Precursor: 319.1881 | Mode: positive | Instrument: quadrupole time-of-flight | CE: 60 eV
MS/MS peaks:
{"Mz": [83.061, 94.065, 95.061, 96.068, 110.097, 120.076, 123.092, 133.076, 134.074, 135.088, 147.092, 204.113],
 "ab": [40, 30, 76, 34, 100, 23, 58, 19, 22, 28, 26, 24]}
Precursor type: [M+H]+. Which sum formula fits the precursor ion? C15H23N6O2+. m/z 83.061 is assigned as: C4H7N2+. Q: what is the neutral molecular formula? C15H22N6O2. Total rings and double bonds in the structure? 8. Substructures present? amide, tertiary amine, piperidine, imidazole. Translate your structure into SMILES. Cc1nonc1C(=O)NCC1CCCN(C)C1c1cncn1C.
